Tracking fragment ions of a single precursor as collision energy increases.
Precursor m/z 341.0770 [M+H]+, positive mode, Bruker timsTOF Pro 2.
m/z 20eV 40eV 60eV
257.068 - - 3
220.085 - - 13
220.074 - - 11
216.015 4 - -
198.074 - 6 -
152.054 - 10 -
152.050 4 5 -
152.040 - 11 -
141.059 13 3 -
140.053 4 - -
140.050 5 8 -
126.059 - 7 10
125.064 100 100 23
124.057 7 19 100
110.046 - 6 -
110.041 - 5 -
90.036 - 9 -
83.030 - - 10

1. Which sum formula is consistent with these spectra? C15H14F2N2O3S
2. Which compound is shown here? N-{2-fluoro-5-[(5-fluoro-2-methylphenyl)sulfamoyl]phenyl}acetamide
3. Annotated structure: CC(=O)Nc1cc(S(=O)(=O)Nc2cc(F)ccc2C)ccc1F
